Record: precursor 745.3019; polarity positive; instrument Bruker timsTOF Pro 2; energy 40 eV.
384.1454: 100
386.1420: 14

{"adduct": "[2M+Na]+", "formula": "C19H24ClN3O2"}
